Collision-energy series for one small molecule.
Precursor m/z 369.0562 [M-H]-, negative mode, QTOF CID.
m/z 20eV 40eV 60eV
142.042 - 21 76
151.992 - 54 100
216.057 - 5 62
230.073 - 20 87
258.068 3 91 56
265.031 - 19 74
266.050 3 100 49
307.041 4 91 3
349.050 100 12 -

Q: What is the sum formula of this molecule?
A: C18H12ClFN4O2
Q: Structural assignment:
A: Cc1onc(-c2c(F)cccc2Cl)c1C(=O)Nc1nc2ccccc2[nH]1
